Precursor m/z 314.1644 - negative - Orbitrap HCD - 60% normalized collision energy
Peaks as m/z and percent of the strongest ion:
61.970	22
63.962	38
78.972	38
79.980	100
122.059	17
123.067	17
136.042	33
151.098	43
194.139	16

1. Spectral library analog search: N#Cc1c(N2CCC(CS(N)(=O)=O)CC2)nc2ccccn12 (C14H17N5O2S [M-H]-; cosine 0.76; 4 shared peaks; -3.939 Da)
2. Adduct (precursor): [M-H]-
3. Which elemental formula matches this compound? C13H25N5O2S
4. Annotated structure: CCCCS(=O)(=O)NCCNc1cc(NCC)nc(C)n1
